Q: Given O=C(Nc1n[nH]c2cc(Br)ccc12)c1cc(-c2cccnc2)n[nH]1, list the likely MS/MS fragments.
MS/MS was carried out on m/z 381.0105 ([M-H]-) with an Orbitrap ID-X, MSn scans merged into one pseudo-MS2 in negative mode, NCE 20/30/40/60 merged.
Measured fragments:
strong | 78.918 [Br-], 209.966 [C7H5BrN3-], 235.946 [C8H3BrN3O-]
medium | 381.010 [C16H10BrN6O-]
weak | 105.045, 179.945 [C7H3BrN-], 323.008
